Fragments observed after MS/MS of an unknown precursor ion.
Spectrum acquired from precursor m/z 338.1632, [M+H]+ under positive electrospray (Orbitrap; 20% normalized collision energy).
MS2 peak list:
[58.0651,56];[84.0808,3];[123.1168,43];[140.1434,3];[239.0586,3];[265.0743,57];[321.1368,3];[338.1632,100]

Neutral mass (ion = [M+H]+): 338.1632 - 1.0073 = 337.1559 Da.
Of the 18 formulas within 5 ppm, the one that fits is C17H24ClN3O2 (+0.6 ppm, RDBE 7).
What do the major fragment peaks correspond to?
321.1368 C17H22ClN2O2+, loss of ammonia (H3N)
265.0743 C13H14ClN2O2+, loss of C4H11N
123.1168 C9H15+, loss of C8H10ClN3O2
58.0651 C3H8N+, loss of C14H17ClN2O2
Explained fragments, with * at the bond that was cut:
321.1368 *C(C)(C)CC(CC(*)(C)C)NC(=O)C(=O)Nc1ccc(Cl)cc1
The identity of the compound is CC1(C)CC(NC(=O)C(=O)Nc2ccc(Cl)cc2)CC(C)(C)N1, formula C17H24ClN3O2.
Assigned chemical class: Organic acids and derivatives > Carboxylic acids and derivatives > Amino acids, peptides, and analogues
